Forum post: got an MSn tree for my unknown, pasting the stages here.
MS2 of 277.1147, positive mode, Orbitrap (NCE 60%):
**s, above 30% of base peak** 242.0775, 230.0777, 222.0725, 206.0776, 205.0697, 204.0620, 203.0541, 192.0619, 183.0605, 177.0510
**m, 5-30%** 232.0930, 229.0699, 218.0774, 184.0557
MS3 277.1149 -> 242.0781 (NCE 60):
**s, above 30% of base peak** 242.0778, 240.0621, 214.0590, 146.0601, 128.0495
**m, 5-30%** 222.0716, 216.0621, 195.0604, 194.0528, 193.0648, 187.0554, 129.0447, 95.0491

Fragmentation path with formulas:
C15H15F2N2O+ -(H5NO)-> C15H10F2N+
State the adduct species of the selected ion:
[M+H]+
Based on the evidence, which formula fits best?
C15H14F2N2O
Structure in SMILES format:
c1c(F)cc(F)cc1-c1cncc(C2OCCC2N)c1
